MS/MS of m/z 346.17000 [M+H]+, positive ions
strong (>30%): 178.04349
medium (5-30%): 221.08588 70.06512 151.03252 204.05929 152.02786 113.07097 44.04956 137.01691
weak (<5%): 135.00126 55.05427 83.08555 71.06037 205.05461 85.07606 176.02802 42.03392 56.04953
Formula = C17H23N5OS
Fragments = 221.08588 C10H13N4S+; 178.04349 C8H8N3S+; 70.06512 C4H8N+
Groups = urea; piperazine; thiophene; pyrimidine
Smiles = O=C(NC1CCCCC1)N1CCN(c2ncnc3sccc23)CC1
Instrument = Orbitrap ID-X
Collision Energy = NCE 60
